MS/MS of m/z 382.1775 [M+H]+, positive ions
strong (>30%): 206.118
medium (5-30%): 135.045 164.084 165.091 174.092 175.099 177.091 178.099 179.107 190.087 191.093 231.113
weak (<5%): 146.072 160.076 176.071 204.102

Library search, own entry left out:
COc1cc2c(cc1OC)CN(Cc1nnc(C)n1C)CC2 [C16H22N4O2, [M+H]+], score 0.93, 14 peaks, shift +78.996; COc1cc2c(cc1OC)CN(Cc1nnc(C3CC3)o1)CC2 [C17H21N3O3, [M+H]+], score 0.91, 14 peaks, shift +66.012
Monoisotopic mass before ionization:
381.1689
Which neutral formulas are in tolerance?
C20H28ClNO4 (-1.2 ppm), C21H23N3O4 (+3.6 ppm), C11H21F2N9O4 (+4.6 ppm), C16H24ClN7O2 (+5.8 ppm), C18H25ClFN5O (-7.7 ppm); 79 CHNOPSFCl formulas within 10 ppm
Anyone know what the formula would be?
C21H23N3O4
Assign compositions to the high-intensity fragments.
206.118 C12H16NO2+, 175.099 C11H13NO+, 174.092 C11H12NO+, 165.091 C10H13O2+, 135.045 C8H7O2+
Name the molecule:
6,7-dimethoxy-2-{[5-(4-methoxyphenyl)-1,2,4-oxadiazol-3-yl]methyl}-1,2,3,4-tetrahydroisoquinoline
SMILES:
COc1ccc(-c2nc(CN3CCc4cc(OC)c(OC)cc4C3)no2)cc1
Instrument:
Bruker timsTOF Pro 2
CE:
40 eV
